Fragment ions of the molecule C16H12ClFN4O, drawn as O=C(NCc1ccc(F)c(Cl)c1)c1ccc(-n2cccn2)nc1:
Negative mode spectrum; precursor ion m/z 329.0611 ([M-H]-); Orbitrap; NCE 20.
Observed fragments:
329.0605 (100, C16H11ClFN4O-), 183.9964 (20), 156.0016 (14, C7H4ClFN-), 144.0562 (7, C8H6N3-), 117.0453 (3, C7H5N2-)
